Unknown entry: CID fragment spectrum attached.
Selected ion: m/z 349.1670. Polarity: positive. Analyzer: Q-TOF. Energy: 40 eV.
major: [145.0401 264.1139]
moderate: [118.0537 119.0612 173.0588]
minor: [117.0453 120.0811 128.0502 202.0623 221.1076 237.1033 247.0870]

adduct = [M+H]+
formula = C20H20N4O2
smiles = O=C(NC(Cc1ccccc1)C(=O)NC1CC1)c1c[nH]c2ncccc12
name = N-cyclopropyl-3-phenyl-2-({1H-pyrrolo[2,3-b]pyridin-3-yl}formamido)propanamide
